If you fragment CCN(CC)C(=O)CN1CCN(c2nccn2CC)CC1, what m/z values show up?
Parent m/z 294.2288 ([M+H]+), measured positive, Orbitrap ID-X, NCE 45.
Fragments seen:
70.0647 7
80.0490 4
82.0647 42
112.0865 100
136.0866 33
138.1023 19
193.1447 81
294.2298 9
